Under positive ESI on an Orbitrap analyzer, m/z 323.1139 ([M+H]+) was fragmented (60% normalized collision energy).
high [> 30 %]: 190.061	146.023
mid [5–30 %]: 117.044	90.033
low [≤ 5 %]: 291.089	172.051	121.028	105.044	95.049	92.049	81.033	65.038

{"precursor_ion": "C17H15N4O3+", "formula": "C17H14N4O3", "rdbe": "13", "groups": "ester; amide; methoxy; benzene ring", "smiles": "O=C(Nc1ccccc1C(=O)OC)c1ncn(-c2ccccc2)n1"}
